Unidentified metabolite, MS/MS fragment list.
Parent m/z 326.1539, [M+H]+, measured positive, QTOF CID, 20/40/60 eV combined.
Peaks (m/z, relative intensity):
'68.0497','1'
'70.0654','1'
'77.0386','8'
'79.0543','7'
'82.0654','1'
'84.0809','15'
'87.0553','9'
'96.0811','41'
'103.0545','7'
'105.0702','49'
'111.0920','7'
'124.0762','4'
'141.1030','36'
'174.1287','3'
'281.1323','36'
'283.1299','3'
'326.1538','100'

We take [M+H]+, so the intact neutral weighs 326.1539 - 1.0073 = 325.1466 Da.
formula_candidates=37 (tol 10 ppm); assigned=C15H23N3O3S; error=+1.9 ppm; rdbe=6
Fragment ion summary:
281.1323 C14H21N2O2S+, loss of formamide (or NH3 + CO) (CH3NO)
141.1030 C7H13N2O+, loss of C8H11NO2S
105.0702 C8H9+, loss of C7H15N3O3S
96.0811 C6H10N+, loss of C9H14N2O3S
87.0553 C3H7N2O+, loss of C12H17NO2S
84.0809 C5H10N+, loss of C10H14N2O3S; tetrahydropyridinium (piperidine type)
77.0386 C6H5+, loss of C9H19N3O3S; phenyl
Q: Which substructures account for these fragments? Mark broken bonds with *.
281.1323 *CN1CCC(NS(=O)(=O)CCc2ccccc2)CC1
141.1030 *C1CCN(CC(N)=O)CC1
105.0702 *CCc1ccccc1
96.0811 *CN1CCC(*)CC1
The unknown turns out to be 2-[4-(2-phenylethanesulfonamido)piperidin-1-yl]acetamide; its formula is C15H23N3O3S and its SMILES is NC(=O)CN1CCC(NS(=O)(=O)CCc2ccccc2)CC1.
